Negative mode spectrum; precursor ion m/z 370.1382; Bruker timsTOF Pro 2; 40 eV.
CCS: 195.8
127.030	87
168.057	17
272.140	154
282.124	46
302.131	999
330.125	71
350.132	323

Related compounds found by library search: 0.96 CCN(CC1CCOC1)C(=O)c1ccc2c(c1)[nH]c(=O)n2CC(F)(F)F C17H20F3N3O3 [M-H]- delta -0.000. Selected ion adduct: [M-H]-. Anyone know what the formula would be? C17H20F3N3O3. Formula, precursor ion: C17H19F3N3O3-. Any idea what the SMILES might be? FC(F)(F)Cn1c(=O)[nH]c2cc(C(=O)N3CCC(C)(COC)C3)ccc21.
